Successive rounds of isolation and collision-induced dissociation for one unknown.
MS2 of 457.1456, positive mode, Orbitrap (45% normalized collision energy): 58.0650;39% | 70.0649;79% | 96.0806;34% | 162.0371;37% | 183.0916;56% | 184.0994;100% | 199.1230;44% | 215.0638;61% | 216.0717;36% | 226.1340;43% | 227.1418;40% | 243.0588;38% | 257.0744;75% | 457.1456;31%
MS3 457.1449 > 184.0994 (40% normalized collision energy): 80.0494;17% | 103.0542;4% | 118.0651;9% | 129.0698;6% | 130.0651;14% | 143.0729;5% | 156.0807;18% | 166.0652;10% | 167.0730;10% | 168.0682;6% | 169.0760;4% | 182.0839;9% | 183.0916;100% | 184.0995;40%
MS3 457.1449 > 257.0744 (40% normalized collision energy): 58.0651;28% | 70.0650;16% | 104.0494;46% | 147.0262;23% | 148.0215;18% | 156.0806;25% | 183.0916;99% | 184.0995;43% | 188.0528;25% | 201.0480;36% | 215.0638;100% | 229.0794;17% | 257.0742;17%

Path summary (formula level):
C23H26ClN4O2S+ -(C11H14ClN2O2S)-> C12H12N2+
C23H26ClN4O2S+ -(C9H13ClN2O)-> C14H13N2OS+
{"adduct": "[M+H]+", "formula": "C23H25ClN4O2S", "smiles": "COc1ccc(NC(=O)CSC2=NC3(CCN(C)CC3)N=C2c2ccccc2)cc1Cl"}
